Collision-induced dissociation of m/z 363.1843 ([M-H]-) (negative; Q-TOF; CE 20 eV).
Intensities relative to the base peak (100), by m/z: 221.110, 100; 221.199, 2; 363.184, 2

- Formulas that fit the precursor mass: C18H25FN4O3 (+1.4 ppm), C18H34ClO3P (-5.0 ppm), C15H29FN4O3S (-7.9 ppm); 47 CHNOPSFCl formulas within 10 ppm
- Elemental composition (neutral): C18H25FN4O3
- Give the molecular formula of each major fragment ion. 221.110 C12H14FN2O-
- Give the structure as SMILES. CCN(C)C(=O)CNC(=O)N1CCC(C(=O)Nc2ccc(F)cc2)CC1
- What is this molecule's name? N1-{[ethyl(methyl)carbamoyl]methyl}-N4-(4-fluorophenyl)piperidine-1,4-dicarboxamide
